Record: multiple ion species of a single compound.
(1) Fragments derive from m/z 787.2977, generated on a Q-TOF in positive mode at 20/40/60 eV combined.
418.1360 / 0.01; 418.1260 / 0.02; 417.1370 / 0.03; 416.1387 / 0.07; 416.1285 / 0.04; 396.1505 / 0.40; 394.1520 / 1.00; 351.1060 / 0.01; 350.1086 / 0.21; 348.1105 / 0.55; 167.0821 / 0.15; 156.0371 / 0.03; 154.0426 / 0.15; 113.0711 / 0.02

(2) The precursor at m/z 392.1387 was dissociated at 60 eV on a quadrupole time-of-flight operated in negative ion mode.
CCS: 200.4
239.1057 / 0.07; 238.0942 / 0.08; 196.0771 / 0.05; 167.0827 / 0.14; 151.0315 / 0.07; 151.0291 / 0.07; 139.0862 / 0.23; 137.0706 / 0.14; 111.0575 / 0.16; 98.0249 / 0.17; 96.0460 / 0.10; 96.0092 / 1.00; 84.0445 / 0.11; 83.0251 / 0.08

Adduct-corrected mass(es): 393.1452 from 787.2977 as [2M+H]+, 393.1460 from 392.1387 as [M-H]-.
{"formula": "C19H24ClN3O4", "fragments": "from the [M-H]- precursor, 167.0827 C8H11N2O2-, 111.0575 C5H7N2O-, 98.0249 C4H4NO2-, 96.0092 C4H2NO2-, 84.0445 C4H6NO-", "smiles": "CCOC(=O)N1CCC(NC(=O)C2CC(=O)N(C)C2c2cccc(Cl)c2)C1"}
